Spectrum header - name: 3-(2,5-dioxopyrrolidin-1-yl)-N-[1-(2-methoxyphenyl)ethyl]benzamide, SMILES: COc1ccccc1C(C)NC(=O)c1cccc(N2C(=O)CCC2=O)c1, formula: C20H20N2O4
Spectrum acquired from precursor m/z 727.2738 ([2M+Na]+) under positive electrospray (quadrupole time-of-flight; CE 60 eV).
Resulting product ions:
135.0807 100 C9H11O+
375.1318 83 C20H20N2NaO4+
202.0510 16 C11H8NO3+
100.0761 11
219.0815 4
74.0959 2
279.0918 2
219.0737 2
CCS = 259.8
